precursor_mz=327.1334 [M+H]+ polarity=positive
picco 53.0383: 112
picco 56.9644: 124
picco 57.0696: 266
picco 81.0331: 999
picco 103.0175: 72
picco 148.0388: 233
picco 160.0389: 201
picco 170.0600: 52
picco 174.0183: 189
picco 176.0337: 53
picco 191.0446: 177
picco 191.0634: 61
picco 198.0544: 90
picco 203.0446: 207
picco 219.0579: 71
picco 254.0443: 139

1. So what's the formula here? C18H18N2O4
2. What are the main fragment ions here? 148.0388 C8H6NO2+; 81.0331 C5H5O+; 57.0696 C4H9+
3. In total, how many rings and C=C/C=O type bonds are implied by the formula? 11
4. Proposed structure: CC(C)CNC(=O)c1ccc2c(c1)C(=O)N(Cc1ccco1)C2=O
5. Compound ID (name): 2-(2-furylmethyl)-N-isobutyl-1,3-dioxo-5-isoindolinecarboxamide
6. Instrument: Orbitrap ID-X
7. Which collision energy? NCE 60
